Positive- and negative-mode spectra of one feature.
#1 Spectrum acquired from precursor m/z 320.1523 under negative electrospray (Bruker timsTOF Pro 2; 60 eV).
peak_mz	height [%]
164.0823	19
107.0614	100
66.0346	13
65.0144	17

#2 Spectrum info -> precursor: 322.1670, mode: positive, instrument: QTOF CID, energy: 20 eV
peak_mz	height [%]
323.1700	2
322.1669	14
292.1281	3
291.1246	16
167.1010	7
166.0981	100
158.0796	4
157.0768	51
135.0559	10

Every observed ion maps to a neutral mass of 321.1596 from 320.1523 as [M-H]-; 321.1597 from 322.1670 as [M+H]+.
Formula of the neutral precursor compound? C18H19N5O. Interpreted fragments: from the [M-H]- precursor, 164.0823 C8H10N3O-; 107.0614 C6H7N2-; 66.0346 C4H4N-; 65.0144 C3HN2-. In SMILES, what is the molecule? CN(Cc1cc(-c2ccccc2)[nH]n1)C(=O)c1cc(C2CC2)[nH]n1.
